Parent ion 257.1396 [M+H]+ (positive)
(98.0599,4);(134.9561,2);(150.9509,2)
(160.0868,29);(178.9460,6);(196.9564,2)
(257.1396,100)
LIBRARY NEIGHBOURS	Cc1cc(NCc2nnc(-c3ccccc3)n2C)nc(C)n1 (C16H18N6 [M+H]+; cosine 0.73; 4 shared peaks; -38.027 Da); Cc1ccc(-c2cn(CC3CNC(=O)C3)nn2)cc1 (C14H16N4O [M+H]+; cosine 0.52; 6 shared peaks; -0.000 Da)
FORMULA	C14H16N4O
SMILES	c1cc2ncnc(NC3CC(=O)N(C)C3)c2cc1C
INSTRUMENT	Orbitrap ID-X
COLLISION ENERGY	20% (normalized)
